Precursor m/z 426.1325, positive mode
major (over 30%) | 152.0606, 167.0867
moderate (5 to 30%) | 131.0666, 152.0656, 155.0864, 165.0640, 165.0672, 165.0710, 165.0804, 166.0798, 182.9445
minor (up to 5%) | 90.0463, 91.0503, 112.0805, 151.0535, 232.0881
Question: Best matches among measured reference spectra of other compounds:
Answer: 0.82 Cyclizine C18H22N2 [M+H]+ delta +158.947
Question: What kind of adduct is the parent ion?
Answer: [M+Na]+
Question: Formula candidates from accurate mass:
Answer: C24H21NO5 (+3.2 ppm), C22H23F2NO2S (+3.8 ppm), C14H22ClF4N5O2 (+8.6 ppm), C13H22F4N5O3P (+9.0 ppm), C19H25Cl2F2N3 (+9.7 ppm); 130 CHNOPSFCl formulas within 10 ppm
Question: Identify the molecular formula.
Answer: C24H21NO5
Question: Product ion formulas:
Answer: 167.0867 C13H11+; 166.0798 C13H10+; 165.0710 C13H9+
Question: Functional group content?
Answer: ester; amide; benzene ring
Question: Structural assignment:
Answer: O=C(COC(=O)c1ccc2c(c1)OCCO2)NC(c1ccccc1)c1ccccc1
Question: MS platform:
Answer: Bruker timsTOF Pro 2
Question: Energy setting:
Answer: 60 eV
Question: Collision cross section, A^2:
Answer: 201.6
